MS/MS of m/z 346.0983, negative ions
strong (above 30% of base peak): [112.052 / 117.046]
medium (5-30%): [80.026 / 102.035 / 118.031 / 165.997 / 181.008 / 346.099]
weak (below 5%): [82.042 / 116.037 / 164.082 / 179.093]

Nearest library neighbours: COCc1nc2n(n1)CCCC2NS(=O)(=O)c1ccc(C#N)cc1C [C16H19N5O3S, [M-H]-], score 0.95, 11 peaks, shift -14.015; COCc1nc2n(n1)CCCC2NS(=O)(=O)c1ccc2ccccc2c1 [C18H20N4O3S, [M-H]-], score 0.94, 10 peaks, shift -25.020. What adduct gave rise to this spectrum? [M-H]-. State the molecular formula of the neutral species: C15H17N5O3S. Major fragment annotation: 117.046 C7H5N2-, 112.052 C4H6N3O-, 102.035 C7H4N-. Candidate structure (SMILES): COCc1nc2n(n1)CCCC2NS(=O)(=O)c1ccc(C#N)cc1. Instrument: Bruker timsTOF Pro 2. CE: 40 eV. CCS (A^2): 179.0.
